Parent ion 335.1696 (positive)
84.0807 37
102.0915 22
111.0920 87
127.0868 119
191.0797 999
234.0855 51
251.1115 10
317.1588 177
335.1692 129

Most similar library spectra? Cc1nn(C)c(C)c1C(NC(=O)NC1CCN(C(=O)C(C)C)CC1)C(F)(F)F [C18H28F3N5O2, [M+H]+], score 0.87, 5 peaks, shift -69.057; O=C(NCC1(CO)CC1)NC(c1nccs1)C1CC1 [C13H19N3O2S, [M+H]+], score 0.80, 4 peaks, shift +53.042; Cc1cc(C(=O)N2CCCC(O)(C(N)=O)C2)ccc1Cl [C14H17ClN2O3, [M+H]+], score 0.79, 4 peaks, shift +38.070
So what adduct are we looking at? [M+H]+
Which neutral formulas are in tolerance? C14H21F3N4O2 (+2.0 ppm), C11H22N6O6 (+6.7 ppm), C9H24F2N6O3S (+7.4 ppm); 36 CHNOPSFCl formulas within 10 ppm
State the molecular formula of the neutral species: C14H21F3N4O2
Which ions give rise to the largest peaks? 317.1588 C14H20F3N4O+, 234.0855 C9H11F3N3O+, 191.0797 C8H10F3N2+, 127.0868 C6H11N2O+, 111.0920 C6H11N2+
Losses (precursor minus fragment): H2O (water) to 317.1588
Rings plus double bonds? 5
SMILES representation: Cc1nn(C)c(C)c1C(NC(=O)NCC1(CO)CC1)C(F)(F)F
Which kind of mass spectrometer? Bruker timsTOF Pro 2
Collision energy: 20 eV
Collision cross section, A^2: 174.5
